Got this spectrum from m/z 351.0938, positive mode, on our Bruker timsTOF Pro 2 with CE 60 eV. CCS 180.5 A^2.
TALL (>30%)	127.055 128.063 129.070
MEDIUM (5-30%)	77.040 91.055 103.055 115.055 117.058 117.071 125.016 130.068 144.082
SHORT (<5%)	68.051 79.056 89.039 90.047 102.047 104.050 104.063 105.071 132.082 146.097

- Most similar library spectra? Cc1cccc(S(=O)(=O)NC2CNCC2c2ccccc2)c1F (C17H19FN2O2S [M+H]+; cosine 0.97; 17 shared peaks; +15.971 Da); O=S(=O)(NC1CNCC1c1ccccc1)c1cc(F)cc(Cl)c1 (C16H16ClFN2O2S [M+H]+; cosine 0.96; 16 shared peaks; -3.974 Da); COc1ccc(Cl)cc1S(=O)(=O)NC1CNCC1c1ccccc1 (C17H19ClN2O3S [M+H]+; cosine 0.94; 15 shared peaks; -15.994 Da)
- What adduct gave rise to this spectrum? [M+H]+
- What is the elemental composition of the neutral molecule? C17H19ClN2O2S
- Structurally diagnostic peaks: 91.055 = benzyl/tropylium; 77.040 = phenyl
- Structure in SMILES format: Cc1ccc(Cl)c(S(=O)(=O)NC2CNCC2c2ccccc2)c1
- Any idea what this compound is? rac-2-chloro-5-methyl-N-[(3R,4S)-4-phenylpyrrolidin-3-yl]benzene-1-sulfonamide
